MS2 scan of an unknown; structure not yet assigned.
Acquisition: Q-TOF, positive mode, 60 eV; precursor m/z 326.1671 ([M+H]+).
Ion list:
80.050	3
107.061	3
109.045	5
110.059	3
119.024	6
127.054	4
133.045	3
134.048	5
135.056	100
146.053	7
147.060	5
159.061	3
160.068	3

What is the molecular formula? C19H20FN3O. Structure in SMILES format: Cc1cc(NC(=O)N2CCC(=Cc3ccccc3F)CC2)ccn1.
